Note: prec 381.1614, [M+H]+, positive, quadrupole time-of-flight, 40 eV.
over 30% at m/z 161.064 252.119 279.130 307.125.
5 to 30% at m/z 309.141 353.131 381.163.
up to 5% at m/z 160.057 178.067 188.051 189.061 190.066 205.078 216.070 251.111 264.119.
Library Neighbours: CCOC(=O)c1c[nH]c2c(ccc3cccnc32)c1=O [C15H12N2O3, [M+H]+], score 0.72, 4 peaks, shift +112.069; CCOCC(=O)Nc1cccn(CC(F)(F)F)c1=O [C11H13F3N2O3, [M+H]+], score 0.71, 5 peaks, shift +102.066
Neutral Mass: 380.1536
Candidate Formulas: C16H29ClN2O4S (+1.2 ppm), C16H27Cl2FN4O (-1.2 ppm), C22H21FN2O3 (+1.3 ppm), C14H22F6N2O3 (+1.7 ppm), C14H22F2N4O6 (+8.9 ppm); 107 CHNOPSFCl formulas within 10 ppm
Formula: C22H21FN2O3
Fragments: 353.131 C20H18FN2O3+; 309.141 C19H18FN2O+; 307.125 C19H16FN2O+; 279.130 C18H16FN2+; 161.064 C10H8FN+
Smiles: O=C(OCC)C(Cc1ccccc1)NC(=O)c1cc(C)nc2cc(F)ccc12
Name: ethyl 2-[(7-fluoro-2-methylquinolin-4-yl)formamido]-3-phenylpropanoate
